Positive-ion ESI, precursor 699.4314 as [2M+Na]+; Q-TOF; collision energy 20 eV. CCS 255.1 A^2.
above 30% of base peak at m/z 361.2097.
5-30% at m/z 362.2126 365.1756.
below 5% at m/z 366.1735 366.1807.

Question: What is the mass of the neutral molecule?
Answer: 338.2206
Question: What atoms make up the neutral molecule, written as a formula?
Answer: C18H30N2O4
Question: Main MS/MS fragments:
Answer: 361.2097 C18H30N2NaO4+
Question: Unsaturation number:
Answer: 5
